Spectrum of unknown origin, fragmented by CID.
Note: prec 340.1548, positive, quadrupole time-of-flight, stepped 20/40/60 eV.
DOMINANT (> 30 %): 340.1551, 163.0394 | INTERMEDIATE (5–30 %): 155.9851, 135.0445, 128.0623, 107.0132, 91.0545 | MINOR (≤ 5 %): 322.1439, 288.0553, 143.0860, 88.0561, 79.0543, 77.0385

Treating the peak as [M+H]+ leaves a neutral of 340.1548 - 1.0073 = 339.1475 Da.
With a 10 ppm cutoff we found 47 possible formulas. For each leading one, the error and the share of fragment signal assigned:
C13H21N7O2S -0.6 ppm, 97%
C20H21NO4 +1.4 ppm, 94%
C17H22FNO5 -2.0 ppm, 97%
C15H22ClN5O2 +3.9 ppm, 97%
Tied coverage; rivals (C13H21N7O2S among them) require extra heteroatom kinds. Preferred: C20H21NO4, +1.4 ppm, RDBE 11.
Given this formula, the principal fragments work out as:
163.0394 C9H7O3+, loss of C11H15NO
135.0445 C8H7O2+, loss of C12H15NO2
128.0623 C10H8+, loss of C10H14NO4
107.0132 C6H3O2+, loss of C14H19NO2
91.0545 C7H7+, loss of C13H15NO4; benzyl/tropylium
Possible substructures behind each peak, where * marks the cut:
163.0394 *C(=O)c1ccc2c(c1)OCCO2
135.0445 *c1ccc2c(c1)OCCO2
91.0545 *Cc1ccccc1
It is rac-(3R,4S)-4-benzyl-1-(2,3-dihydro-1,4-benzodioxine-6-carbonyl)pyrrolidin-3-ol, C20H21NO4; SMILES string O=C(c1ccc2c(c1)OCCO2)N1CC(O)C(Cc2ccccc2)C1.
Heads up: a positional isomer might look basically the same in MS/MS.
